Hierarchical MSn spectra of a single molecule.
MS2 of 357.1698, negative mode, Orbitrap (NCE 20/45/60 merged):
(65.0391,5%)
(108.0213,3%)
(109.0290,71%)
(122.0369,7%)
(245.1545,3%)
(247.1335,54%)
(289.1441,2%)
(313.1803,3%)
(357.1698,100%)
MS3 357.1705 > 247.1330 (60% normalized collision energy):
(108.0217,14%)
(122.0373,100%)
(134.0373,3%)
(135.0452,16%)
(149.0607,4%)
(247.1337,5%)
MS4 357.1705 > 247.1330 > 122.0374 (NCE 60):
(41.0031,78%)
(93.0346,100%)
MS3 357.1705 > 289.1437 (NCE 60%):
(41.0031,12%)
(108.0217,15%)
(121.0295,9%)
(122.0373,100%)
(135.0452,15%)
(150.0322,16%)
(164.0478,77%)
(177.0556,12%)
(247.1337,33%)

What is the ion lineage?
C21H25O5- -(C6H6O2)-> C15H19O3- -(C8H13O)-> C7H6O2-
1. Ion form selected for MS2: [M-H]-
2. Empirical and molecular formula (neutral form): C21H26O5
3. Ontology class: Organic oxygen compounds > Organooxygen compounds
4. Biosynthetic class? Polyketides > Aromatic polyketides
5. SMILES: O=C(CCCCCCCCc1ccc(O)c(O)c1)c1c(O)cccc1O
6. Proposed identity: Malabaricone C
